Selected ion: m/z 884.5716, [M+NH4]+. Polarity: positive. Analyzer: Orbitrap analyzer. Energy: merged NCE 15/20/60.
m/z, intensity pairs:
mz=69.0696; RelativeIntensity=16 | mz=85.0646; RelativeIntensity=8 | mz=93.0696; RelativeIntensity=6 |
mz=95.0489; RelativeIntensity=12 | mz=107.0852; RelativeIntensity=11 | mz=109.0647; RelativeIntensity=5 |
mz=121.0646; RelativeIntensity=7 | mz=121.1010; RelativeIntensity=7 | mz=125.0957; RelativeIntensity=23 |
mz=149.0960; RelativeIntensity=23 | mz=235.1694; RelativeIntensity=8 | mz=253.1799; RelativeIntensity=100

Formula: C47H78O14
Precursor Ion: C47H82NO14+
Np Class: Polyketides > Polyethers
Smiles: OC(=O)C(C)CC(C)C(=O)C(C)=CC(C)C1OC2(CCC(C)(C3CC(OC4CCC(OC)C(C)O4)C(C)C4(OC(C5OC(O)(CO)C(C)CC5C)CC4C)O3)O2)CC(O)C1C
Name: Dianemycin
